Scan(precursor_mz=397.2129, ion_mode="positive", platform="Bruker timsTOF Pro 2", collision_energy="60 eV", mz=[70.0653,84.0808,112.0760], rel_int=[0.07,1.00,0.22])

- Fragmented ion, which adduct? [M+H]+
- Which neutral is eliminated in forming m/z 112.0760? C17H19NO3
- Any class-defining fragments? 70.0653 = pyrrolinium (proline/pyrrolidine immonium)
- Determine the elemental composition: C23H28N2O4
- Which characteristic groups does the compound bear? amide, alcohol, methoxy, secondary amine, benzene ring, pyrrolidine
- Suggested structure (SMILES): c1(CNC2c3ccccc3CC2O)ccc(OCC(=O)N2CCCC2)c(OC)c1
